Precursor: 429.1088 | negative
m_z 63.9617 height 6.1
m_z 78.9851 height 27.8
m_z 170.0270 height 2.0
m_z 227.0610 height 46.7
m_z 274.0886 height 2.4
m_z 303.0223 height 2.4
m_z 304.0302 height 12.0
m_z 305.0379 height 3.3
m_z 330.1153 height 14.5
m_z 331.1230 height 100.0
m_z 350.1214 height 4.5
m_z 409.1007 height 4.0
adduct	[M-H]-
neutral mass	430.1163
formula	C22H20F2N2O3S
smiles	c1cccc(C)c1CN(c1ccc(C(=O)Nc2ccc(F)cc2F)cc1)S(C)(=O)=O
name	N-(2,4-difluorophenyl)-4-[(2-methylbenzyl)(methylsulfonyl)amino]benzamide
instrument	Orbitrap ID-X
collision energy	NCE 30
